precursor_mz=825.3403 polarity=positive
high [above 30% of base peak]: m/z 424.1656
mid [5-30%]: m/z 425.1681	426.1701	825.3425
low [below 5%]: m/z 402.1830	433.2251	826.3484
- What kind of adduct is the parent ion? [2M+Na]+
- Formula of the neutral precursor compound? C21H24FN3O4
- Which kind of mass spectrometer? Bruker timsTOF Pro 2
- Which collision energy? 20 eV
- CCS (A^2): 282.0
